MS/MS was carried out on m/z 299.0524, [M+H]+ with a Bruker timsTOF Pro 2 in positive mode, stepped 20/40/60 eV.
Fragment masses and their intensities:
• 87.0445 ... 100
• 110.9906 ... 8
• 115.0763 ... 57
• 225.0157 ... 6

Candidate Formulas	C10H15ClO8 (-1.4 ppm), C12H14N2O3S2 (+1.8 ppm), C11H17Cl2FN2S (-7.5 ppm), C8H11F5O6 (-8.2 ppm), C10H5F3N6O2 (+8.4 ppm); 66 CHNOPSFCl formulas within 10 ppm
Formula	C12H14N2O3S2
Smiles	CCOC(=O)CCCSc1nnc(-c2cccs2)o1
Name	ethyl 4-{[5-(thiophen-2-yl)-1,3,4-oxadiazol-2-yl]sulfanyl}butanoate
